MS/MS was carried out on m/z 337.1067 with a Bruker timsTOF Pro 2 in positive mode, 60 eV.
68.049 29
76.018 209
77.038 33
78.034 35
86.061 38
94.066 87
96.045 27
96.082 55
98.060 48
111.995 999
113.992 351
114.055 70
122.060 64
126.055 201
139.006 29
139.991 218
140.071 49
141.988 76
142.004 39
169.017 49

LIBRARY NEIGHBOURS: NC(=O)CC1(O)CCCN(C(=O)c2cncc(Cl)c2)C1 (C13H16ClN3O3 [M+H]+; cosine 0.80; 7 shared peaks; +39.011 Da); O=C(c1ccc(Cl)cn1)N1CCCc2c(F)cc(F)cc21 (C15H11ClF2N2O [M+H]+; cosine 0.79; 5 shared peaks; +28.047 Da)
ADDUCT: [M+H]+
CANDIDATE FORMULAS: C15H17ClN4O3 (+1.5 ppm), C11H22ClFO8 (+2.1 ppm), C13H21FN2O3S2 (+4.9 ppm), C14H14F2N6S (+7.6 ppm); 92 CHNOPSFCl formulas within 10 ppm
FORMULA: C15H17ClN4O3
PRECURSOR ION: C15H18ClN4O3+
FRAGMENTS: 139.991 C6H3ClNO+; 111.995 C5H3ClN+; 76.018 C5H2N+
SMILES: CNC(=O)C1CC(=O)N(C2CN(C(=O)c3cncc(Cl)c3)C2)C1
